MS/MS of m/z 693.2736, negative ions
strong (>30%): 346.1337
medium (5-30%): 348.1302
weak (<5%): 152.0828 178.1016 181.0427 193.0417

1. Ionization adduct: [2M-H]-
2. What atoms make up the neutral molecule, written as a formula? C18H22ClN3O2
3. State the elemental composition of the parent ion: C36H43Cl2N6O4-
4. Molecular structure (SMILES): CCc1nn(C)cc1C(=O)N1CCC(c2cc(C)c(Cl)cc2O)C1
5. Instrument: Bruker timsTOF Pro 2
6. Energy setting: 40 eV
7. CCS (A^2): 260.2
